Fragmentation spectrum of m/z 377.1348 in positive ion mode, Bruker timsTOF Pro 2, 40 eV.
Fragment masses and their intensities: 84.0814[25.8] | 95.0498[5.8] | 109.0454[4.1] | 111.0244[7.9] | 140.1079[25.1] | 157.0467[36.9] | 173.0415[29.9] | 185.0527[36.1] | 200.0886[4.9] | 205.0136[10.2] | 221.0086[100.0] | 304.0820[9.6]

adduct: [M+H]+
formula: C16H22F2N2O4S
name: 1-[4-(2,2-difluoroethoxy)benzenesulfonamido]-N-ethylcyclopentane-1-carboxamide
smiles: CCNC(=O)C1(NS(=O)(=O)c2ccc(OCC(F)F)cc2)CCCC1
